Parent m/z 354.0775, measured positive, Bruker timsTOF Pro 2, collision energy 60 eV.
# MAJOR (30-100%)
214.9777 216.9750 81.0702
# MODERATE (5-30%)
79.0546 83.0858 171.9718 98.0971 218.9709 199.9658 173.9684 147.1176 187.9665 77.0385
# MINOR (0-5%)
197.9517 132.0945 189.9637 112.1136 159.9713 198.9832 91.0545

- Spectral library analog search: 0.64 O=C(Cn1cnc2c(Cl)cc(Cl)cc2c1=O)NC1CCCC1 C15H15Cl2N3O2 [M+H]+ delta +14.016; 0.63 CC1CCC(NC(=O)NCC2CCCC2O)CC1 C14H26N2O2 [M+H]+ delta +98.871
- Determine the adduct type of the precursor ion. [M+H]+
- What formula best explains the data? C16H17Cl2N3O2
- Peak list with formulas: 214.9777 C8H5Cl2N2O+, 81.0702 C6H9+, 79.0546 C6H7+
- Which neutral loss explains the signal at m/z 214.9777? C8H13NO
- Deduced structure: O=C(Cn1cnc2c(Cl)cc(Cl)cc2c1=O)NC1CCCCC1
